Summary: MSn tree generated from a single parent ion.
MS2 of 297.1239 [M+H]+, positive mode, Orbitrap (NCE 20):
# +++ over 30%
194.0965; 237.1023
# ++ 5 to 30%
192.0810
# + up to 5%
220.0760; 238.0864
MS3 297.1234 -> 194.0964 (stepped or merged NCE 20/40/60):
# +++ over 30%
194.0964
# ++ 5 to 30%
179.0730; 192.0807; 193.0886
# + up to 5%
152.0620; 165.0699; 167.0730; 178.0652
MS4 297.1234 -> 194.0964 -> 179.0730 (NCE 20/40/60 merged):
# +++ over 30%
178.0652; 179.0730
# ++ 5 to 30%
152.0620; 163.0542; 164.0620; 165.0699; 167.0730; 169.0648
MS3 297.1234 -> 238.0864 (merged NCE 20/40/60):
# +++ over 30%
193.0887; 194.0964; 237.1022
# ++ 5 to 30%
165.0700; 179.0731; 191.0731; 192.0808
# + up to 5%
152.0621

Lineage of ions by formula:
C17H17N2O3+ -(C3H5NO3)-> C14H12N+ -(CH3)-> C13H9N+
C17H17N2O3+ -(C2H5NO)-> C15H12NO2+
What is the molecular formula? C17H16N2O3. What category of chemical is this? Dibenzazepines. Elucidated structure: CC(=O)OC1Cc2ccccc2N(C(N)=O)c2ccccc21. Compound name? Eslicarbazepine acetate.
